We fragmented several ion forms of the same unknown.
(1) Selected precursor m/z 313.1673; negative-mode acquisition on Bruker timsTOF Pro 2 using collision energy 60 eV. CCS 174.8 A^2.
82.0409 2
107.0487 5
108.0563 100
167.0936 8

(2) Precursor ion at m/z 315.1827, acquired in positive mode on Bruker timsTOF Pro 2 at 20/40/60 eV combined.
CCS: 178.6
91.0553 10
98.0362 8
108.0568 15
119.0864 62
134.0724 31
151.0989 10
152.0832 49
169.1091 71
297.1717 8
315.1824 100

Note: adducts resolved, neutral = 314.1746 from 313.1673 as [M-H]-, 314.1754 from 315.1827 as [M+H]+.
Question: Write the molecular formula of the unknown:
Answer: C17H22N4O2
Question: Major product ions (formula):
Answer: from the [M-H]- precursor, 167.0936 C7H11N4O-, 108.0563 C5H6N3-
Question: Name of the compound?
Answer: 2-(2,5-dimethylphenyl)-N-{[(2R,5S)-5-(1H-1,2,4-triazol-5-yl)oxolan-2-yl]methyl}acetamide
Question: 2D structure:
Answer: Cc1ccc(C)c(CC(=O)NCC2CCC(c3ncn[nH]3)O2)c1
